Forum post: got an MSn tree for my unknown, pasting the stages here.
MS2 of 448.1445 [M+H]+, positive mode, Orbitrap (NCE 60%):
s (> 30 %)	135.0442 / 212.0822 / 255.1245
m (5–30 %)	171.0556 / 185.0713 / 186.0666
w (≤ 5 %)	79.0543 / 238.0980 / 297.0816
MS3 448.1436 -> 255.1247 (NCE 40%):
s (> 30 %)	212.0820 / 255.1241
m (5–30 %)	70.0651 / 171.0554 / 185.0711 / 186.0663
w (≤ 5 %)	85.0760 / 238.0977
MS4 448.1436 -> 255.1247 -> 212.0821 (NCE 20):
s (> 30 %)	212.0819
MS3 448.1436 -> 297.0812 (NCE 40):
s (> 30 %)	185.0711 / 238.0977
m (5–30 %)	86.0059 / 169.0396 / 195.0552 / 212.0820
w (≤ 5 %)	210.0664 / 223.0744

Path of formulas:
C23H22N5O3S+ -(C9H7NO2S)-> C14H15N4O+ -(C2H5N)-> C12H10N3O+
C23H22N5O3S+ -(C8H9NO2)-> C15H13N4OS+
FORMULA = C23H21N5O3S
CLASS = Organoheterocyclic compounds > Diazinanes > Piperazines
SMILES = S=C(NCc1ccc2c(c1)OCO2)N1CCN(c2ncnc3c2oc2ccccc23)CC1
NAME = Amuvatinib
